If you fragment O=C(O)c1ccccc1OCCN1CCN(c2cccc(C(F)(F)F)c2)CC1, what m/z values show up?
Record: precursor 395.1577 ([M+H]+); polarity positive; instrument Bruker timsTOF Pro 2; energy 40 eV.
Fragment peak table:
84.0807	65
172.0373	35
188.0683	8
200.0686	100
212.0678	5
214.0831	5
227.0795	15
228.0871	54
242.1019	5
255.1103	9
256.1164	5
257.1262	62
